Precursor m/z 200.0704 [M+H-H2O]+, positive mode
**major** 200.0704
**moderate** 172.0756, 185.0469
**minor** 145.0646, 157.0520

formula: C12H11NO3
fragments: 185.0469 C11H7NO2+, 172.0756 C11H10NO+
smiles: COc1cccc(-c2c[nH]cc2C(=O)O)c1
instrument: Orbitrap ID-X
collision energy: 20% (normalized)
